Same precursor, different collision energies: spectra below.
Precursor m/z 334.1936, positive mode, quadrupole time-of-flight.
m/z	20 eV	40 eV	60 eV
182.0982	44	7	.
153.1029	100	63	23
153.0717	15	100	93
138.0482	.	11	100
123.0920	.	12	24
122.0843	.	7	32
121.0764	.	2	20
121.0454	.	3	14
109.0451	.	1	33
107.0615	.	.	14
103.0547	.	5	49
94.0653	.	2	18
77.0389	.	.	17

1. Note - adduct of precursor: [M+H]+
2. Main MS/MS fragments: 182.0982 C10H13FNO+; 153.0717 C9H10FO+; 123.0920 C7H11N2+; 122.0843 C7H10N2+; 121.0764 C7H9N2+; 121.0454 C8H6F+; 109.0451 C7H6F+; 103.0547 C8H7+
3. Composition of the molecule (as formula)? C18H24FN3O2
4. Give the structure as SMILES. C1(CNCCc2ccc(OC)c(F)c2)CCOC1c1ccnn1C
